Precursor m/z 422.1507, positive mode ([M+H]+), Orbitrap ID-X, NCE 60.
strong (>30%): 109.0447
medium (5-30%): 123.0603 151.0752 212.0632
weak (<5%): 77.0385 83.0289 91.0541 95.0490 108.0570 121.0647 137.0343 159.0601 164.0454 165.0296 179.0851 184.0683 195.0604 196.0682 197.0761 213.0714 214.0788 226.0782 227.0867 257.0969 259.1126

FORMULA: C23H20FN3O4
SMILES: COc1cc(Cn2c(=O)n(Cc3ccc(F)cc3)c(=O)c3ncccc32)cc(OC)c1
